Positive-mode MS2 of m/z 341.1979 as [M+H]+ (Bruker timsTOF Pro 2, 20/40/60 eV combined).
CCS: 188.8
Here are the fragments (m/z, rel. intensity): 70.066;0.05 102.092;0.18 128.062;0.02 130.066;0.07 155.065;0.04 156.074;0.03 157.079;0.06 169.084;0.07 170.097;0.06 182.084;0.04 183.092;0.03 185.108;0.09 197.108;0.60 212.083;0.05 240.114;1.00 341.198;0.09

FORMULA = C19H24N4O2
NAME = 1-{[4-(3-cyclopropyl-1H-pyrazol-1-yl)phenyl]methyl}-3-[1-(methoxymethyl)cyclopropyl]urea
SMILES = COCC1(NC(=O)NCc2ccc(-n3ccc(C4CC4)n3)cc2)CC1
